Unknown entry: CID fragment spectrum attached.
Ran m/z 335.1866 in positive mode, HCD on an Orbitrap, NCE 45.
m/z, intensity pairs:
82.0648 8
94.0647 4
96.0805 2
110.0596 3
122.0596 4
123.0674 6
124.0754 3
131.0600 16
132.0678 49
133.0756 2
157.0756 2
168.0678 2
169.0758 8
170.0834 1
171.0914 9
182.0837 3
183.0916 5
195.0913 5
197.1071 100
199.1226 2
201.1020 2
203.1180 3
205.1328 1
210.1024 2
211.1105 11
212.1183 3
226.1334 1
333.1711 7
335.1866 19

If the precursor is [M+H]+, then M = 335.1866 - 1.0073 = 334.1793 Da.
16 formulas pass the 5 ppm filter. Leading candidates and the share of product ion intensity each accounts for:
C20H22N4O -0.1 ppm, 100%
C10H20F2N10O +1.1 ppm, 94%
C17H23FN4O2 -3.5 ppm, 97%
C13H19FN10 +4.5 ppm, 89%
Coverage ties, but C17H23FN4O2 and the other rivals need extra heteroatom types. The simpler C20H22N4O is right (-0.1 ppm; RDBE 12).
Annotated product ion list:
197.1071 C13H13N2+, loss of C7H10N2O
195.0913 C13H11N2+, loss of C7H12N2O
183.0916 C12H11N2+, loss of C8H12N2O
171.0914 C11H11N2+, loss of C9H12N2O
169.0758 C11H9N2+, loss of C9H14N2O
132.0678 C8H8N2+, loss of C12H15N2O
131.0600 C8H7N2+, loss of C12H16N2O
122.0596 C7H8NO+, loss of C13H15N3
82.0648 C5H8N+, loss of C15H15N3O
Substructure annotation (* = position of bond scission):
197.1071 *CCC(CC*)c1ccc2cccnc2n1
195.0913 *CCC(CC*)c1ccc2cccnc2n1
131.0600 *c1ccc2cccnc2n1
122.0596 *Cc1ccn(C)c(=O)c1
It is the C20H22N4O compound drawn as c1cc(C2CCN(Cc3ccn(C)c(=O)c3)CC2)nc2ncccc12.
